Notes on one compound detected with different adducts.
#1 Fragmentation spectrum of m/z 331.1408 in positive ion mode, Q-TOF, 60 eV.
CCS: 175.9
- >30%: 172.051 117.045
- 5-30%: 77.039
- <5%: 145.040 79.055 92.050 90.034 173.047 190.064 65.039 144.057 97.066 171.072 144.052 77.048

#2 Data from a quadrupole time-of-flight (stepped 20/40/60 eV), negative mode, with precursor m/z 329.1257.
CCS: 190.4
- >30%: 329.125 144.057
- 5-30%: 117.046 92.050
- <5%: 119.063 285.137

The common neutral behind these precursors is 330.1335 from 331.1408 as [M+H]+, 330.1330 from 329.1257 as [M-H]-.
Question: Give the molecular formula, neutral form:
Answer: C16H18N4O4
Question: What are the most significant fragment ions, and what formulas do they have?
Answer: from the [M+H]+ precursor, 172.051 C9H6N3O+; 92.050 C6H6N+; 90.034 C6H4N+; 79.055 C6H7+; 77.039 C6H5+
Question: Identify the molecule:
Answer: 2-(oxan-3-yl)-2-[(1-phenyl-1H-1,2,4-triazol-3-yl)formamido]acetic acid
Question: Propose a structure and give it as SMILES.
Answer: O=C(NC(C(=O)O)C1CCCOC1)c1ncn(-c2ccccc2)n1
